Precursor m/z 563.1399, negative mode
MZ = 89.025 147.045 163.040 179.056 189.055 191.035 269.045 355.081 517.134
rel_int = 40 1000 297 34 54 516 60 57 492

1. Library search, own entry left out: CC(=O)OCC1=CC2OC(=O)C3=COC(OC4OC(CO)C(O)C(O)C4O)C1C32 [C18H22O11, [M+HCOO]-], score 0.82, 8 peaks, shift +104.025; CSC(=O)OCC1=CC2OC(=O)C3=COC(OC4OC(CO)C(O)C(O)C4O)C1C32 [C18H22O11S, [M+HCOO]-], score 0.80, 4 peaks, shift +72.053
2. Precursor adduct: [M+HCOO]-
3. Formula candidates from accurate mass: C17H30N2O14S (-0.1 ppm), C25H26O12 (-1.4 ppm), C16H26ClF3N8O4S (-4.1 ppm); 274 CHNOPSFCl formulas within 5 ppm
4. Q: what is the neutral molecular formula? C25H26O12
5. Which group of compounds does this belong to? Cinnamic acids and derivatives
6. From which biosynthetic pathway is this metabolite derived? Terpenoids; Monoterpenoids
7. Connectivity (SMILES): O=C(C=Cc1ccc(O)cc1)OCC1=CC2OC(=O)C3=COC(OC4OC(CO)C(O)C(O)C4O)C1C32
8. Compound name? 10-O-Coumaroyl-10-O-deacetylasperuloside
9. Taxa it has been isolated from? Daphniphyllum himalense, Daphniphyllum himalaense, Daphniphyllum angustifolium
10. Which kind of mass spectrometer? Orbitrap ID-X
11. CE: NCE 20
